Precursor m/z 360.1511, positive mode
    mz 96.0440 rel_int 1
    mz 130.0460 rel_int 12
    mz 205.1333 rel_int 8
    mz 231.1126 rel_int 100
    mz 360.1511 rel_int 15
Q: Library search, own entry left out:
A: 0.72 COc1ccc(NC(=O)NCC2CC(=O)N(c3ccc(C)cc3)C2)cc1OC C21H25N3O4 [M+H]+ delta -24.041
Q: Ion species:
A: [M+H]+
Q: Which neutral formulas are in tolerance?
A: C19H19F2N3O2 (-2.0 ppm), C14H31ClNO3PS (-3.5 ppm), C13H24ClF2N3O4 (+4.1 ppm); 39 CHNOPSFCl formulas within 5 ppm
Q: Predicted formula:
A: C19H19F2N3O2
Q: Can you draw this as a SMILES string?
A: Cc1ccc(N2CC(CNC(=O)Nc3c(F)cccc3F)CC2=O)cc1
Q: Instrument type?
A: Orbitrap ID-X
Q: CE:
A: NCE 20
